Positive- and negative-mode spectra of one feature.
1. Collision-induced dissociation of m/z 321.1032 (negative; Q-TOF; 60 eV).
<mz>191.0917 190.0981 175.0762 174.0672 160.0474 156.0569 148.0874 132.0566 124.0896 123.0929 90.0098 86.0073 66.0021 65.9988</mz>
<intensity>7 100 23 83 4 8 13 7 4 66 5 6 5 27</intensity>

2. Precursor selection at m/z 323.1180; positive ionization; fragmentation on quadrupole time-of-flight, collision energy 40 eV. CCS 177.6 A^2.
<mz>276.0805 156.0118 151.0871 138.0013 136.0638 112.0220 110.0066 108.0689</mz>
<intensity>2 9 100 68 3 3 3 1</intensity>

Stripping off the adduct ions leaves 322.1105 from 321.1032 as [M-H]-, 322.1107 from 323.1180 as [M+H]+.
- Which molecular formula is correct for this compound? C14H18N4O3S
- Fragment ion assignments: from the [M+H]+ precursor, 156.0118 C6H6NO2S+, 151.0871 C8H11N2O+, 138.0013 C6H4NOS+, 136.0638 C7H8N2O+, 110.0066 C5H4NS+
- Write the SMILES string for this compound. CC(C)c1cc(C(=O)NCCc2nc(C(=O)O)cs2)nn1C
